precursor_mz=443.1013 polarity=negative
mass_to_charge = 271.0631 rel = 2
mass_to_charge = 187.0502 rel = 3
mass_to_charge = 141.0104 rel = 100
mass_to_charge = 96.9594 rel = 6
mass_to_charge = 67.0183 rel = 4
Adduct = [M+HCOO]-
Candidate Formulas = C21H19ClN2O4 (-0.6 ppm), C18H22O8S (-1.1 ppm), C12H21F3O11 (-1.3 ppm), C22H14F4N2O (-2.8 ppm), C9H22ClF2N6O5P (-3.7 ppm); 94 CHNOPSFCl formulas within 5 ppm
Formula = C21H19ClN2O4
Fragments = 67.0183 C4H3O-
Rdbe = 13
Groups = amide, benzene ring, furan, aryl chloride
Smiles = Cc1ccc(NC(=O)c2ccco2)cc1NC(=O)COc1ccc(Cl)cc1C
Instrument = Orbitrap ID-X
Collision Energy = NCE 60
